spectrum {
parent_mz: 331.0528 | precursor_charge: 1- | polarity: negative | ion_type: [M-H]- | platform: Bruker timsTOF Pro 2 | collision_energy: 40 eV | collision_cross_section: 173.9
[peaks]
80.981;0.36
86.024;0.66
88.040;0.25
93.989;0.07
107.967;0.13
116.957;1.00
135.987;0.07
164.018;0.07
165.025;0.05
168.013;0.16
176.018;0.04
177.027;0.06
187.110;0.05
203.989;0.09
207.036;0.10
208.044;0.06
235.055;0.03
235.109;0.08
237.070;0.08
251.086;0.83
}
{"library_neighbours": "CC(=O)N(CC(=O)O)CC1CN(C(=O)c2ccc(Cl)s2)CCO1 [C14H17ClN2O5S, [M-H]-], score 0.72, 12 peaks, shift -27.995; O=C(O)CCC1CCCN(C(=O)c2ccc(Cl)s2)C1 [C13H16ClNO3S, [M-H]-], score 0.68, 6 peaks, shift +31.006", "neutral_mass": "332.0598", "candidate_formulas": "C13H17ClN2O4S (+1.0 ppm), C11H16N4O4S2 (-3.7 ppm), C13H10FN6O2P (+4.2 ppm), C14H15F2O5P (-7.3 ppm), C9H13ClN8O2S (+9.1 ppm); 101 CHNOPSFCl formulas within 10 ppm", "formula": "C13H17ClN2O4S", "groups": "carboxylic acid; amide; tertiary amine; morpholine; thiophene; aryl chloride", "smiles": "CN(CC(=O)O)CC1CN(C(=O)c2ccc(Cl)s2)CCO1"}
